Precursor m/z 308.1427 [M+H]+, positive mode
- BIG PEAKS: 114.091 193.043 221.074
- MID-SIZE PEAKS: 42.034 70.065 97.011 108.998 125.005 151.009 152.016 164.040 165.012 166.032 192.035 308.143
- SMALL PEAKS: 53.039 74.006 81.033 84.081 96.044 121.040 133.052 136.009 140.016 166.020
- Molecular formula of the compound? C15H21N3O2S
- Major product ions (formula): 221.074 C11H13N2OS+; 193.043 C9H9N2OS+; 192.035 C9H8N2OS+; 166.032 C8H8NOS+; 114.091 C6H12NO+
- functional_groups: tertiary amine; benzene ring; morpholine; thiazole
- Structure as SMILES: CCOc1ccc2nc(NCCN3CCOCC3)sc2c1
- What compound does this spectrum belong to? 6-ethoxy-N-(2-morpholinoethyl)benzo[d]thiazol-2-amine
- MS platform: Orbitrap ID-X, MSn scans merged into one pseudo-MS2
- Energy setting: stepped or merged NCE 20/30/40/60
